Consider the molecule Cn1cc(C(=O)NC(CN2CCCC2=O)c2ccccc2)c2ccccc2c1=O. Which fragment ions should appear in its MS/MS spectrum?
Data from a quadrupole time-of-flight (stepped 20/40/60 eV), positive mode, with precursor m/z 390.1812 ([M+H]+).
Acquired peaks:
89.0388, 9.5 = C7H5+
131.0499, 7.7 = C9H7O+
143.0372, 2.2 = C9H5NO+
158.0609, 9.2 = C10H8NO+
160.0762, 4.7 = C10H10NO+
186.0558, 100.0 = C11H8NO2+
187.1239, 7.8 = C12H15N2+
188.1078, 8.6 = C12H14NO+
390.1814, 3.4 = C23H24N3O3+
